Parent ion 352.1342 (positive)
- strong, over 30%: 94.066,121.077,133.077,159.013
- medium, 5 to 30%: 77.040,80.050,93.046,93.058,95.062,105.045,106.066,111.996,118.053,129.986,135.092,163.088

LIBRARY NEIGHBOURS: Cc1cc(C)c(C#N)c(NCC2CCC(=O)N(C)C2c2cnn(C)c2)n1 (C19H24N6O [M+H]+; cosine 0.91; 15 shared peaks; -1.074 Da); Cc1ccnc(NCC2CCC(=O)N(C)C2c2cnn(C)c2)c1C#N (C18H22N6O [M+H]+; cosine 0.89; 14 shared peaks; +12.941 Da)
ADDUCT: [M+H]+
FORMULA: C16H19ClFN5O
FRAGMENTS: 159.013 C6H5ClFN2+; 129.986 C5H2ClFN+; 105.045 C6H5N2+
SMILES: n1cc(C2C(CNc3ncc(Cl)cc3F)CCC(=O)N2C)cn1C
INSTRUMENT: Bruker timsTOF Pro 2
COLLISION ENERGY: 60 eV
CCS: 179.5
